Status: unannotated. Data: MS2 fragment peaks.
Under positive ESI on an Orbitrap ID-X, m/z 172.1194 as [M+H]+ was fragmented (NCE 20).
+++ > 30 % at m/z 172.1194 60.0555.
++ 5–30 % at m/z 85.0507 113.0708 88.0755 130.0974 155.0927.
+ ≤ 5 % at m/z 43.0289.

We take [M+H]+, so the intact neutral weighs 172.1194 - 1.0073 = 171.1121 Da.
C6H13N5O (+0.7 ppm, RDBE 3) is the single formula within the 5 ppm limit.
Reading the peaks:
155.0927 C6H11N4O+, loss of ammonia (H3N)
113.0708 C5H9N2O+, loss of CH5N3
88.0755 C4H10NO+, loss of C2H4N4
85.0507 C2H5N4+, loss of morpholine (C4H9NO)
60.0555 CH6N3+, loss of C5H8N2O
Cleavage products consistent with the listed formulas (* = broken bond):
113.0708 *C(=N)N1CCOCC1
88.0755 *N1CCOCC1
85.0507 *C(=N)N=C(N)N
60.0555 *N=C(N)N
The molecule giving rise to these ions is N=C(N=C(N)N)N1CCOCC1 (C6H13N5O).
Configuration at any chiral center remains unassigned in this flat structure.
